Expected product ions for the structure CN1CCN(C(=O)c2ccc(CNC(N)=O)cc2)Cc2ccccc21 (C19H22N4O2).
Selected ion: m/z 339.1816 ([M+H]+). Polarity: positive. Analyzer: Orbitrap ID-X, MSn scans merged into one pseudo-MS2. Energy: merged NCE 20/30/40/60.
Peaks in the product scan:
51.0229 ... 51; 63.0229 ... 99; 77.0385 ... 50 C6H5+; 79.0542 ... 78 C6H7+; 89.0385 ... 384 C7H5+; 95.0491 ... 176; 103.0542 ... 61 C8H7+; 104.0494 ... 198 C7H6N+; 105.0699 ... 197 C8H9+; 130.0651 ... 331 C9H8N+; 131.0730 ... 494 C9H9N+; 132.0443 ... 407 C8H6NO+; 146.0963 ... 999 C10H12N+; 160.0393 ... 580 C9H6NO2+; 160.0756 ... 199 C10H10NO+; 162.1149 ... 53 C10H14N2+; 177.0658 ... 931 C9H9N2O2+; 203.0815 ... 539 C11H11N2O2+; 220.1082 ... 923 C11H14N3O2+; 339.1816 ... 309 C19H23N4O2+
